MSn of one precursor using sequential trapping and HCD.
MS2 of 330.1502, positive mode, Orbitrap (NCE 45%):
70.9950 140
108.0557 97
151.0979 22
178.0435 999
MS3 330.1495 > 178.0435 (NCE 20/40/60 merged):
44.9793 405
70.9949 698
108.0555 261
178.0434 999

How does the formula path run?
C15H20N7S+ -(C7H12N4)-> C8H8N3S+
Fragmented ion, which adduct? [M+H]+. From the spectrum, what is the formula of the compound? C15H19N7S. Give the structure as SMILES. Cn1ccc(-c2nc(CN3CCC(c4ncn[nH]4)CC3)cs2)n1.
